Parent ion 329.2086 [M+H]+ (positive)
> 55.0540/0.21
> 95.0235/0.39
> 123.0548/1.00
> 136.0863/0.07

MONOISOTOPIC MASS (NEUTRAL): 328.2012
Which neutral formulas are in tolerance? C17H24N6O (+0.5 ppm), C14H25FN6O2 (-3.0 ppm), C12H24F4N6 (+4.5 ppm), C15H29N4O2P (-4.5 ppm); 12 CHNOPSFCl formulas within 5 ppm
What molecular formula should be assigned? C17H24N6O
Functional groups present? amide, piperidine, pyrazole
Write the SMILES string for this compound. c1cnn(CC)c1C(=O)N1CCCCC1c1nncn1CC1CC1
So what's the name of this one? 2-[4-(CYCLOPROPYLMETHYL)-4H-1,2,4-TRIAZOL-3-YL]-1-(1-ETHYL-1H-PYRAZOLE-5-CARBONYL)PIPERIDINE
Instrument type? Orbitrap ID-X
Which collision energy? 60% (normalized)
